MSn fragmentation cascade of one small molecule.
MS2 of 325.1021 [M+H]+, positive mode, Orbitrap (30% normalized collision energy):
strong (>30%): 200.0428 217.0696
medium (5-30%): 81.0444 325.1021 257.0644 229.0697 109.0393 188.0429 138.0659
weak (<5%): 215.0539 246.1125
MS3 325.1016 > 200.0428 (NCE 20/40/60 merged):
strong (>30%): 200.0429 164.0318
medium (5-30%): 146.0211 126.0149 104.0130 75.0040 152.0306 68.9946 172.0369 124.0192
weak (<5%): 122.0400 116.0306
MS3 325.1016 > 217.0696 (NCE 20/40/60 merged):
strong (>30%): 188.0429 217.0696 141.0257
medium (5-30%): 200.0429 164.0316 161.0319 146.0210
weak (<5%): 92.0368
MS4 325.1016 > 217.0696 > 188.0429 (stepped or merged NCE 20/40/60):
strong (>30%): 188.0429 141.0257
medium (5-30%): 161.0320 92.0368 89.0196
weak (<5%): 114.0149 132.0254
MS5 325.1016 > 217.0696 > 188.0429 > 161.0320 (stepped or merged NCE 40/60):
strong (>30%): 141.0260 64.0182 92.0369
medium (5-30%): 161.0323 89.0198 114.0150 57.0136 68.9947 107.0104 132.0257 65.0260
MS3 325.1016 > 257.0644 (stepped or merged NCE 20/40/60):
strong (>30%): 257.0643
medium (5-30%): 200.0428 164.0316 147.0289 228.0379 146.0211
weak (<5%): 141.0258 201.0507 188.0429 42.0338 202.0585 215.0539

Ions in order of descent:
C13H12F3N6O+ -(C5H7N3O)-> C8H5F3N3+
C13H12F3N6O+ -(C5H4N2O)-> C8H8F3N4+ -(CH3N)-> C7H5F3N3+ -(CHN)-> C6H4F3N2+
C13H12F3N6O+ -(C3H4N2)-> C10H8F3N4O+
Question: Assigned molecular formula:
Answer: C13H11F3N6O
Question: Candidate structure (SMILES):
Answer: O=C(Cn1ccnc1)NCc1nnc2cc(C(F)(F)F)ccn12
